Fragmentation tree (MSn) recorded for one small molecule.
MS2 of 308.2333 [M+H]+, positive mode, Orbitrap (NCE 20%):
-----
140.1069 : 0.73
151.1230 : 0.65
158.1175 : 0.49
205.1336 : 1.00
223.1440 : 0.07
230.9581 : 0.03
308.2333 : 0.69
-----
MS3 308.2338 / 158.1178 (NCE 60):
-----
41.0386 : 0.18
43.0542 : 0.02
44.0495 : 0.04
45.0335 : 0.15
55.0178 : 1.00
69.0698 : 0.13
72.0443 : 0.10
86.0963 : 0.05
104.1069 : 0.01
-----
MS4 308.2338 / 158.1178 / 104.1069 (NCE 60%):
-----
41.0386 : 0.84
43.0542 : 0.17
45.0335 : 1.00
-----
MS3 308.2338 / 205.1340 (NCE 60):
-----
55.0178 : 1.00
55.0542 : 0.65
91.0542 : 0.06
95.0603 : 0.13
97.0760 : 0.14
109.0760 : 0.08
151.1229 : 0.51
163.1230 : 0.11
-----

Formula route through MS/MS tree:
C17H30N3O2+, minus C9H14N2 gives C8H16NO2+, minus C3H2O gives C5H14NO+
C17H30N3O2+, minus C5H13NO gives C12H17N2O+
Top-ranked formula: C17H29N3O2. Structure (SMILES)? CC(C)C(CO)NC(=O)CCn1nc(C)c(CC(=C)C)c1C.
